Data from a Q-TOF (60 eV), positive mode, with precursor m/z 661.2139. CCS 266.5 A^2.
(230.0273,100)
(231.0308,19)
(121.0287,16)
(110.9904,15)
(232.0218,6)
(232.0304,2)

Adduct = [2M+H]+
Neutral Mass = 330.1038
Formula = C17H18N2O3S
Fragments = 230.0273 C12H8NO2S+, 110.9904 C5H3OS+
Smiles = O=C(Nc1ccc(C(=O)NC2CCOCC2)cc1)c1ccsc1
